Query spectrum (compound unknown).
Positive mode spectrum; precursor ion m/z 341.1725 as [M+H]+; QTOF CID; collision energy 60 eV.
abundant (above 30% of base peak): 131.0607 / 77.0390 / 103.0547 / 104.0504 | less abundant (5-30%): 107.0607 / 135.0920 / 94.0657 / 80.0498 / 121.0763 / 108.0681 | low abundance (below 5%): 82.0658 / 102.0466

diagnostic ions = 77.0390 = phenyl
formula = C17H20N6O2
groups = amide, methoxy, benzene ring, pyrrolidine, pyrazole
smiles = c12ccccc1n(CC(=O)N1CC(OC)C(c3cn(C)nn3)C1)nc2
name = 2-(1H-indazol-1-yl)-1-[(3S,4S)-3-methoxy-4-(1-methyl-1H-1,2,3-triazol-4-yl)pyrrolidin-1-yl]ethan-1-one
